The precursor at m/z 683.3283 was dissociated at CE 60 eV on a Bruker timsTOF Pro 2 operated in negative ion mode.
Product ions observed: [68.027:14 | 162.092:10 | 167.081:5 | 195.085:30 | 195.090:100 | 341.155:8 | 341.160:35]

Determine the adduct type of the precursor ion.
[2M-H]-
What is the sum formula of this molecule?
C18H22N4O3
Top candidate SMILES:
CCc1cccc(CC(=O)NC2CC(C(=O)O)CC2n2ccnn2)c1
